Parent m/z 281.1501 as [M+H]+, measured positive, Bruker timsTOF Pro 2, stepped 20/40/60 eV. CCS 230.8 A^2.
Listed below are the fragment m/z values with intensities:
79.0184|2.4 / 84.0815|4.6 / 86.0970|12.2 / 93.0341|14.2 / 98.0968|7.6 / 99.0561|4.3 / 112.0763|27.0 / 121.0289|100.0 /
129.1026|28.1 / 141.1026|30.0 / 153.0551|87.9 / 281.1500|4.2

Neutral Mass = 280.1423
Fragments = 153.0551 C8H9O3+; 141.1026 C7H13N2O+; 121.0289 C7H5O2+
Formula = C14H20N2O4
Groups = ester, methoxy, urea, furan
Smiles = C=C(C)CN(C)C(=O)NCc1cc(C(=O)OC)c(C)o1
